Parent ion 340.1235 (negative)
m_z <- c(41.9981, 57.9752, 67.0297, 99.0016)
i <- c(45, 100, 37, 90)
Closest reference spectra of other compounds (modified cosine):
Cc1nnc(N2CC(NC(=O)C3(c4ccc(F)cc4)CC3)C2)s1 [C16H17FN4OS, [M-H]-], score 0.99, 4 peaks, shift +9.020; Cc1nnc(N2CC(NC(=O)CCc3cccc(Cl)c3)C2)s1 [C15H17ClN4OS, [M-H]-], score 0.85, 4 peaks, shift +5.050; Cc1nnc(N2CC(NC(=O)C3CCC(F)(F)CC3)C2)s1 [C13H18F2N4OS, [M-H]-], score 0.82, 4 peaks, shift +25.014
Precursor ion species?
[M-H]-
Determine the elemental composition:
C17H19N5OS
Putative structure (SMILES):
Cc1nnc(N2CC(NC(=O)Cc3cn(C)c4ccccc34)C2)s1
Which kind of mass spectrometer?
Orbitrap ID-X
Which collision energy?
NCE 60
